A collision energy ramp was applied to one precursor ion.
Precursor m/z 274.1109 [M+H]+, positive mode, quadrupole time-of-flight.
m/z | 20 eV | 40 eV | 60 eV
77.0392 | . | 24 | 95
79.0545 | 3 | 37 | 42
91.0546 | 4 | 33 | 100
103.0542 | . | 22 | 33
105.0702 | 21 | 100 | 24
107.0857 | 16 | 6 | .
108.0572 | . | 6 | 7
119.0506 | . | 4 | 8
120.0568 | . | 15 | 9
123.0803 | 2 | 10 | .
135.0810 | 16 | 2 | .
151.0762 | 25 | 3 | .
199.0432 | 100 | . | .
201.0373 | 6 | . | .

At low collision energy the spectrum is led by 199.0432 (C9H11O3S+); at high energy, 91.0546 (C7H7+) takes over.
1. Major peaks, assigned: 199.0432 C9H11O3S+; 135.0810 C9H11O+; 120.0568 C8H8O+; 107.0857 C8H11+; 105.0702 C8H9+; 103.0542 C8H7+; 91.0546 C7H7+; 77.0392 C6H5+
2. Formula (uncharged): C12H19NO4S
3. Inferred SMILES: COc1cc(C)c(C)cc1S(=O)(=O)NCC(C)O
